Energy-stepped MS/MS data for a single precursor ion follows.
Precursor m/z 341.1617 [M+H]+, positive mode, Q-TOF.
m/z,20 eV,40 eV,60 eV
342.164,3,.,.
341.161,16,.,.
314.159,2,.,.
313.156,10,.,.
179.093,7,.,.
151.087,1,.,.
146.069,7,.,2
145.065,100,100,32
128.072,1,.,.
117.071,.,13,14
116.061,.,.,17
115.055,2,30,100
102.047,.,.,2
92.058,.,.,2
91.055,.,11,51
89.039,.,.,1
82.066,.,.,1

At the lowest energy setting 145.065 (C10H9O+) is the base peak; at the highest, 115.055 (C9H7+) is.
Question: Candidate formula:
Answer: C18H20N4O3
Question: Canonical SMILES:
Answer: O=C(NC1CC(C(=O)O)CC1n1ccnn1)c1ccc(C2CC2)cc1
